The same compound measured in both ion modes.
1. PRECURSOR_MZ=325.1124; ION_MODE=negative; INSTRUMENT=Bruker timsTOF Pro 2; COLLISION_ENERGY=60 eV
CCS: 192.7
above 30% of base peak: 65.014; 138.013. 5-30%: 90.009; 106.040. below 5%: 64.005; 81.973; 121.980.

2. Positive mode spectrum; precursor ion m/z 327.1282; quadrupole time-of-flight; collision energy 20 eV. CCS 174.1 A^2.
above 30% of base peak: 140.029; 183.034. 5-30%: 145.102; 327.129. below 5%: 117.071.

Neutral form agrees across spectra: 326.1197 from 325.1124 as [M-H]-; 326.1209 from 327.1282 as [M+H]+.
formula: C17H18N4OS
fragments: from the [M+H]+ precursor, 183.034 C6H7N4OS+; 145.102 C11H13+; 140.029 C5H6N3S+; 117.071 C9H9+
smiles: Cc1ccccc1C1(NC(=O)Nc2snc(C)c2C#N)CCC1
